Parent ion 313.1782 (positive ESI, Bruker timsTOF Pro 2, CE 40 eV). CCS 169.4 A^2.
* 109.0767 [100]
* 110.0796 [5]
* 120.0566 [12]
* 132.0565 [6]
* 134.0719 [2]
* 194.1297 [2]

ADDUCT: [M+H]+
NEUTRAL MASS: 312.1699
FORMULA: C16H20N6O
FRAGMENTS: 132.0565 C7H6N3+; 120.0566 C6H6N3+; 109.0767 C6H9N2+
SMILES: Cc1n[nH]c(C)c1C1COCCN1Cc1cnc2cnccn12
